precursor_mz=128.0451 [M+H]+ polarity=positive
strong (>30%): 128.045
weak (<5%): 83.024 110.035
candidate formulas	C4H5N3O2 (-2.8 ppm)
formula	C4H5N3O2
groups	carboxylic acid
smiles	Cn1cnc(C(=O)O)n1
instrument	Orbitrap ID-X
collision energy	20% (normalized)
